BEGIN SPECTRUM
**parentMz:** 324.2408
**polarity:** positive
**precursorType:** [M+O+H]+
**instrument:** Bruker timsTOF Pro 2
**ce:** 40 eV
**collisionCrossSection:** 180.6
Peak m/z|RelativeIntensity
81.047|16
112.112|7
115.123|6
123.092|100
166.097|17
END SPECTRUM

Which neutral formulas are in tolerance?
C14H34N3O2P (-0.8 ppm), C15H34ClN3O (-1.4 ppm), C16H29N5O (+4.6 ppm), C13H33N5OS (-6.4 ppm), C15H33NO5 (+8.9 ppm); 6 CHNOPSFCl formulas within 10 ppm
Deduce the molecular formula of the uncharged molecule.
C16H29N5O
Which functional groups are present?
tertiary amine, urea, pyrrolidine, pyrazole
Q: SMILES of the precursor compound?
CCN(CC)C1CCN(C(=O)NCc2ccn(C(C)C)n2)C1
